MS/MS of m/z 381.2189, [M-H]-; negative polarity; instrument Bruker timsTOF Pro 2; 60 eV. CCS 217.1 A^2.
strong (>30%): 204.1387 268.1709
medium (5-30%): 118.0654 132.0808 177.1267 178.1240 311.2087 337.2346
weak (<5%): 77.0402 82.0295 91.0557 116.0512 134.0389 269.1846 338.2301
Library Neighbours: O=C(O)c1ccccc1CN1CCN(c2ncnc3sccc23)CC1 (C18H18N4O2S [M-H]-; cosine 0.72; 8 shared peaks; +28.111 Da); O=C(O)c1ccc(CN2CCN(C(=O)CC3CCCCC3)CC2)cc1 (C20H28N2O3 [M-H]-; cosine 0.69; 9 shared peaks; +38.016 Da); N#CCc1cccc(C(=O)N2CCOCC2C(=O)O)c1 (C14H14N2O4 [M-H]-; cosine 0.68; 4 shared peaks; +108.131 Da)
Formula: C23H30N2O3
Fragments: 204.1387 C13H18NO-; 178.1240 C11H16NO-; 132.0808 C9H10N-; 118.0654 C8H8N-; 91.0557 C7H7-
Smiles: O=C(O)c1ccc(CN2CCN(C(=O)C34CC5CC(CC(C5)C3)C4)CC2)cc1
Name: 4-{[4-(adamantane-1-carbonyl)piperazin-1-yl]methyl}benzoic acid
